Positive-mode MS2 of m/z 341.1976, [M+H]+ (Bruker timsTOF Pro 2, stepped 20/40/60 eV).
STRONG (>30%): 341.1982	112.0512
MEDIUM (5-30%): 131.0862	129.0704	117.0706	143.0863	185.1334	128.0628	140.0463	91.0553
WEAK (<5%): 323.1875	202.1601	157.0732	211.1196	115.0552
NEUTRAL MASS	340.1899
FORMULA	C19H24N4O2
FRAGMENTS	185.1334 C14H17+, 143.0863 C11H11+, 140.0463 C5H6N3O2+, 131.0862 C10H11+, 129.0704 C10H9+, 128.0628 C10H8+, 117.0706 C9H9+, 112.0512 C4H6N3O+
DIAGNOSTIC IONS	91.0553 = benzyl/tropylium
SMILES	Cn1cnn(CC(=O)N2CCCC2C2CCCc3ccccc32)c1=O
